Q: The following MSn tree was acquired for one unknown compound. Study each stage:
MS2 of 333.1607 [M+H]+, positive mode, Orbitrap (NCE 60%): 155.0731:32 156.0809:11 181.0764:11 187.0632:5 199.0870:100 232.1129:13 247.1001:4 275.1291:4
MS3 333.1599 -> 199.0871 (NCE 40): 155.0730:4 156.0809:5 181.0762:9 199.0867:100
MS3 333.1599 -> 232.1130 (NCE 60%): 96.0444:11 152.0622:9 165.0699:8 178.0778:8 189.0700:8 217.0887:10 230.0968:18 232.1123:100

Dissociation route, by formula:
C21H21N2O2+ -(C9H10O)-> C12H11N2O+
Q: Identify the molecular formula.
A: C21H20N2O2
Q: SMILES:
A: COc1cccc(C(C)NC(=O)c2ccc(-c3ccncc3)cc2)c1
Q: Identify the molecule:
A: ROCK inhibitor-2
